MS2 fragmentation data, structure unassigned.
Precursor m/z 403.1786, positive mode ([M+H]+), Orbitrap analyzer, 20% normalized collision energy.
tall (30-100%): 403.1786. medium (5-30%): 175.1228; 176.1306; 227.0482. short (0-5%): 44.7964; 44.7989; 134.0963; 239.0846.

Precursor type [M+H]+; M(neutral) = 403.1786 - 1.0073 = 402.1713 Da.
Taking C20H26N4O3S from the 58 candidates at 5 ppm (-3.1 ppm error, RDBE 10).
Proposed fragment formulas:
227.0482 C9H11N2O3S+, loss of C11H16N2
176.1306 C11H16N2+, loss of C9H11N2O3S
175.1228 C11H15N2+, loss of C9H12N2O3S
Rough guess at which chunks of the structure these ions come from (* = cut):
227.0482 *S(=O)(=O)c1cc2n(c1)CCCN(C)C2=O
176.1306 *N1CCN(c2ccccc2C)CC1
175.1228 *N1CCN(c2ccccc2C)CC1
So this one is 2-METHYL-8-{[4-(2-METHYLPHENYL)PIPERAZIN-1-YL]SULFONYL}-1H,2H,3H,4H,5H-PYRROLO[1,2-A][1,4]DIAZEPIN-1-ONE, C20H26N4O3S, with SMILES Cc1ccccc1N1CCN(S(=O)(=O)c2cc3n(c2)CCCN(C)C3=O)CC1.
